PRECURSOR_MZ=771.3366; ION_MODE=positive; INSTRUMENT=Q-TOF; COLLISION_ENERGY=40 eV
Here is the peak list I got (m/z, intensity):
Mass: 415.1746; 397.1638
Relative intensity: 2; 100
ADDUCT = [2M+Na]+
FORMULA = C22H22N4O2
PRECURSOR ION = C44H44N8NaO4+
